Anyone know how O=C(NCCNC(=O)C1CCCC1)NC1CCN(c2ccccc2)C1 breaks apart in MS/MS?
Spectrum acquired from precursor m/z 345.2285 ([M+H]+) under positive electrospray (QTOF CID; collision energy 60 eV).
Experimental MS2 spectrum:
146.0968:100[C10H12N+] 144.0812:24[C10H10N+] 140.1077:66[C8H14NO+] 131.0728:5[C9H9N+] 130.0657:6[C9H8N+] 118.0657:11[C8H8N+] 106.0658:9[C7H8N+] 104.0500:43[C7H6N+] 91.0543:5[C7H7+] 87.0554:18[C3H7N2O+] 77.0386:27[C6H5+] 69.0700:36[C5H9+]
CCS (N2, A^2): 191.5
